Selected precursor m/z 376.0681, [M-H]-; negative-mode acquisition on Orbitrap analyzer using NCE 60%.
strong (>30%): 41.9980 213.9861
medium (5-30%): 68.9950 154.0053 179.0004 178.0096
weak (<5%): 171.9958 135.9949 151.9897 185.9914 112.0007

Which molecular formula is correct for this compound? C15H15ClF3N3O3
Identify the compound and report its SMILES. FC(F)(F)C1(NC(=O)c2cccc(Cl)c2)NC(=O)N(CCCC)C1=O
